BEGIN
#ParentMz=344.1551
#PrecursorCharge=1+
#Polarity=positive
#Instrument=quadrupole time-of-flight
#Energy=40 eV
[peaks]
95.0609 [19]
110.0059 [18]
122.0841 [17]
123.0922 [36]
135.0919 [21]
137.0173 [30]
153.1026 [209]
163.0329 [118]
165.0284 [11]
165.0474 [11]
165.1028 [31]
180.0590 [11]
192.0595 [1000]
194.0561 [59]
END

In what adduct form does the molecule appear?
[M+H]+
Assigned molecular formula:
C17H21N5OS
Parent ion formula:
C17H22N5OS+
Fragmentation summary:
192.0595 C9H10N3S+; 165.1028 C9H13N2O+; 163.0329 C8H7N2S+; 153.1026 C8H13N2O+; 123.0922 C7H11N2+
Functional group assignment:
thiophene; pyrazole; pyrimidine
2D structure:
CCc1nc(NCC2CCOC2c2ccnn2C)c2ccsc2n1
